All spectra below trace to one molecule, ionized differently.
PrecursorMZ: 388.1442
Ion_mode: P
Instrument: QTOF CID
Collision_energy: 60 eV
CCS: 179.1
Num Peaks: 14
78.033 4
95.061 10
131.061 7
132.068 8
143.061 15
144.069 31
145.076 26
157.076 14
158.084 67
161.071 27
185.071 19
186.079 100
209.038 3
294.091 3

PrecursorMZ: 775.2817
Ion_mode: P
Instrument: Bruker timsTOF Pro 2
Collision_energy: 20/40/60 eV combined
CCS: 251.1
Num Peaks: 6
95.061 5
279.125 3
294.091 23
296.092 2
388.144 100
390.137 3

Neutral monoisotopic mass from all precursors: 387.1369 from 388.1442 as [M+H]+; 387.1372 from 775.2817 as [2M+H]+.
What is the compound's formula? C18H21N5O3S
For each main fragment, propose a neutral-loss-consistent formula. from the [M+H]+ precursor, 185.071 C11H9N2O+; 158.084 C10H10N2+; 145.076 C9H9N2+; 144.069 C9H8N2+; 143.061 C9H7N2+
Structural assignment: CN(C)S(=O)(=O)c1ccc2c(c1)nc(CCC(=O)Nc1cccnc1)n2C
Which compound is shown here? 3-[5-(dimethylsulfamoyl)-1-methyl-1H-1,3-benzodiazol-2-yl]-N-(pyridin-3-yl)propanamide
